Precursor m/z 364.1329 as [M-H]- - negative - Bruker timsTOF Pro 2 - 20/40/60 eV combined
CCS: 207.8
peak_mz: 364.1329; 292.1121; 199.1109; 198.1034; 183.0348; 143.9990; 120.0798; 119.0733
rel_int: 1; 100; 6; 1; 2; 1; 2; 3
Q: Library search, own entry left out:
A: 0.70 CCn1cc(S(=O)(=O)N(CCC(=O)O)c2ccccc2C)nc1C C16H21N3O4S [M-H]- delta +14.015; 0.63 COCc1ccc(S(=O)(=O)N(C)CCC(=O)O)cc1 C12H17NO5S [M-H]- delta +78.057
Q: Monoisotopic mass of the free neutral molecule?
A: 365.1409
Q: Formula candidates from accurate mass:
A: C17H23N3O4S (-2.1 ppm), C16H26F2NO2PS (+3.2 ppm), C10H23N9O2S2 (-3.9 ppm), C12H26F3N3O2S2 (-4.6 ppm), C15H20FN7OS (-8.8 ppm); 81 CHNOPSFCl formulas within 10 ppm
Q: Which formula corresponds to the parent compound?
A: C17H23N3O4S
Q: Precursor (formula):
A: C17H22N3O4S-
Q: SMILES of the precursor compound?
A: CCn1cc(S(=O)(=O)N(CCC(=O)O)c2cc(C)cc(C)c2)nc1C
